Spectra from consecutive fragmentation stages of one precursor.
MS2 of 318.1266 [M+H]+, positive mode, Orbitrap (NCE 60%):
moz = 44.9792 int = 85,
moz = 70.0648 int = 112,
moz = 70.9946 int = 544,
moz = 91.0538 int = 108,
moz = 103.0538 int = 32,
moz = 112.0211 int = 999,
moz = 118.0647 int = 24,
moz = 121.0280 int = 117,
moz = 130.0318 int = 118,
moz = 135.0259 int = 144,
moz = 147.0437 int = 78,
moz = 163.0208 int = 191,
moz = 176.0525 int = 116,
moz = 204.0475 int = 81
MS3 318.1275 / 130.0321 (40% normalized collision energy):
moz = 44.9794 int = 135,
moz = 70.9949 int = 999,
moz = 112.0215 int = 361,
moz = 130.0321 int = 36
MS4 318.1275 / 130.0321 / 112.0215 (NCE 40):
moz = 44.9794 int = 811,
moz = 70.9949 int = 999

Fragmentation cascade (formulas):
C16H20N3O2S+, minus C11H12N2O gives C5H8NOS+, minus H2O gives C5H6NS+
Deduce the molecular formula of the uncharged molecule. C16H19N3O2S. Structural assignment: Cc1nc(COc2cccc(C(=O)NC3CCNC3)c2)cs1.
